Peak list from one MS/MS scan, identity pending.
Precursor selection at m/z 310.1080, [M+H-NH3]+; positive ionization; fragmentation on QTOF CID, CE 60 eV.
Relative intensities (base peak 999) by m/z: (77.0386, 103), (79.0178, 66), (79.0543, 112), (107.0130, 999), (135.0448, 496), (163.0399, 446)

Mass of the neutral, [M+H-NH3]+ basis: 310.1080 + 16.0193 = 326.1273 Da
55 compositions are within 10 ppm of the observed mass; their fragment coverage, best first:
C11H18N8O2S -0.2 ppm, 100%
C15H19FN2O5 -1.6 ppm, 100%
C18H18N2O4 +1.9 ppm, 100%
Rather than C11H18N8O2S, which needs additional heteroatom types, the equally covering C18H18N2O4 is selected (+1.9 ppm, RDBE 11).
Sub-formulas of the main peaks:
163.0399 C9H7O3+, loss of C9H9NO
135.0448 C8H7O2+, loss of C10H9NO2
107.0130 C6H3O2+, loss of C12H13NO2
79.0543 C6H7+, loss of C12H9NO4
77.0386 C6H5+, loss of C12H11NO4; phenyl
Substructure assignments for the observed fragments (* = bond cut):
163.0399 *C(=O)c1ccc2c(c1)OCCO2
135.0448 *c1ccc2c(c1)OCCO2
79.0543 *c1ccccc1
77.0386 *c1ccccc1
Identified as NC(=O)C(Cc1ccccc1)NC(=O)c1ccc2c(c1)OCCO2 (molecular formula C18H18N2O4).
Mirror-image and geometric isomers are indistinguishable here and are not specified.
